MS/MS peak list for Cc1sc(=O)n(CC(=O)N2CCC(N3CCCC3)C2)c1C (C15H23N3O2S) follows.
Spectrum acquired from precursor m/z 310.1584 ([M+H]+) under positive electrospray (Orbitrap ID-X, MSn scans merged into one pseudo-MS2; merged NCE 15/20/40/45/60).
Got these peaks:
small, ≤ 5 %	70.0650
medium, 5–30 %	44.9794	46.9950	53.0386	58.9950	87.0262	113.1071	141.1385	170.0269
large, > 30 %	114.0371	142.0319	310.1585
